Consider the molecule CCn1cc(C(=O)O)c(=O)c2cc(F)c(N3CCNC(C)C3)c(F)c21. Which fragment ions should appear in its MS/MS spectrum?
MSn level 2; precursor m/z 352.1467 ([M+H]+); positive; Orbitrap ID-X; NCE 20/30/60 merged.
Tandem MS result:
44.0494 26
223.0683 17
237.0837 66
251.0992 22
265.1150 100
288.1513 15
308.1576 63
352.1475 52
